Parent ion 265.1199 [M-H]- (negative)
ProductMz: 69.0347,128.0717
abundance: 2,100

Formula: C13H18N2O4
Smiles: c1(C)noc(C)c1CC(=O)N1CCC(C)(C(=O)O)C1
Name: 1-[2-(3,5-dimethyl-1,2-oxazol-4-yl)acetyl]-3-methylpyrrolidine-3-carboxylic acid
Instrument: Bruker timsTOF Pro 2
Collision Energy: 40 eV
Ccs: 176.4
